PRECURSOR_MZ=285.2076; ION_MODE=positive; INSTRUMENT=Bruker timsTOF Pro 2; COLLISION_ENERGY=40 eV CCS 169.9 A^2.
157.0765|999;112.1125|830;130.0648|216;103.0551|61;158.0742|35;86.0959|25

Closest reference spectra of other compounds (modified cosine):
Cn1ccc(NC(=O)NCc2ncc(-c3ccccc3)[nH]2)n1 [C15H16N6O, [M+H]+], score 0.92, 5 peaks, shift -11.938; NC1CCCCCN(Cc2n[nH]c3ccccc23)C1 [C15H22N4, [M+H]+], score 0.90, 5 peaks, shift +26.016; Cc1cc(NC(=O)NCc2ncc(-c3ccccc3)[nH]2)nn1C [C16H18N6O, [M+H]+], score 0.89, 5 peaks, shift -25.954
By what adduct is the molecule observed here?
[M+H]+
What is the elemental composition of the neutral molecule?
C17H24N4
Compound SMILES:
c1cn(-c2ccc(CNCCN3CCCCC3)cc2)cn1
